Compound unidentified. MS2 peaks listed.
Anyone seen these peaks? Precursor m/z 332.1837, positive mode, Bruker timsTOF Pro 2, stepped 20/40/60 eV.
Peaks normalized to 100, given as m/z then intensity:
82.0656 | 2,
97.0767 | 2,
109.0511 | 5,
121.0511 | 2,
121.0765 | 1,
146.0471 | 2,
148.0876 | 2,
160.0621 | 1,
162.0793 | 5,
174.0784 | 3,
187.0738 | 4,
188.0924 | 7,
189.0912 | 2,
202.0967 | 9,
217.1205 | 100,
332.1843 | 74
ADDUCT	[M+H]+
FORMULA	C15H21N7O2
SMILES	O=C(CN1CCN(c2cncc3ncnn23)CC1)N1CCOCC1
